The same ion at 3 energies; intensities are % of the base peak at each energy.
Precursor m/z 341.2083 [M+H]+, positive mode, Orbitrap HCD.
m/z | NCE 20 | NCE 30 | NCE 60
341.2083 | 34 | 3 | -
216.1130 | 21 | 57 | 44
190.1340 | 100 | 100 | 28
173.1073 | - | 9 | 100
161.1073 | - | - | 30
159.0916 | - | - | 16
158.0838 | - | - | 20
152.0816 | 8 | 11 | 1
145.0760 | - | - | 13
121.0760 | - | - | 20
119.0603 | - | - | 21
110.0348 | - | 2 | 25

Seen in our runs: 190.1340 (C11H16N3+) tops the low-energy scan, 173.1073 (C11H13N2+) tops the high-energy scan.
fragments	216.1130 C12H14N3O+; 190.1340 C11H16N3+; 173.1073 C11H13N2+; 161.1073 C10H13N2+; 159.0916 C10H11N2+; 158.0838 C10H10N2+; 152.0816 C7H10N3O+; 145.0760 C9H9N2+
formula	C18H24N6O
smiles	N(C(=O)N1Cc2ncccc2N2CCCC2C1)c1cnn(C(C)C)c1
